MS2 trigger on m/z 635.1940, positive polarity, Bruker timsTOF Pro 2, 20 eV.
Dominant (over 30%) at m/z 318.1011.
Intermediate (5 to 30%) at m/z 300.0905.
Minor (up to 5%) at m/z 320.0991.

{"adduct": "[2M+H]+", "formula": "C16H16ClN3O2", "fragments": "318.1011 C16H17ClN3O2+, 300.0905 C16H15ClN3O+", "rdbe": "10", "groups": "amide; lactam; benzene ring; pyridine; aryl chloride", "smiles": "c12ccc(Cl)cc1nc(C(=O)NCC1CCCC(=O)N1)cc2"}
